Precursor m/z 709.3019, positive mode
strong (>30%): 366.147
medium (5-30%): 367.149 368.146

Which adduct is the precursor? [2M+Na]+. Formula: C15H25N3O4S. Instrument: Bruker timsTOF Pro 2. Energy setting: 20/40/60 eV combined. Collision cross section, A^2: 270.2.
